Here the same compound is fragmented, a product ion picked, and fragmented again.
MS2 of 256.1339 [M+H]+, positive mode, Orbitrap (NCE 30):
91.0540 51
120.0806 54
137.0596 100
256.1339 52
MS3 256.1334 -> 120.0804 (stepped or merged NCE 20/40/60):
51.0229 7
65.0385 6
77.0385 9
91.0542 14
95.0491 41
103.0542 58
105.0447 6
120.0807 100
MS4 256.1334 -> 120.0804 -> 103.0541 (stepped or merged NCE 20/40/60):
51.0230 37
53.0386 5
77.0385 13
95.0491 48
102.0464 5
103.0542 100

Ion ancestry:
C16H18NO2+ -(C8H8O2)-> C8H10N+ -(H3N)-> C8H7+
1. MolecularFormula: C16H17NO2
2. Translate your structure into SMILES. Oc1cc2c(cc1O)C(c1ccccc1)CNCC2
